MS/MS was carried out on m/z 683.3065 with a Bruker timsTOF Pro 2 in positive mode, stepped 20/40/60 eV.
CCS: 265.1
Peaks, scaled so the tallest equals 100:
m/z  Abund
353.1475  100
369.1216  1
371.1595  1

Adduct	[2M+Na]+
Formula	C18H22N2O4
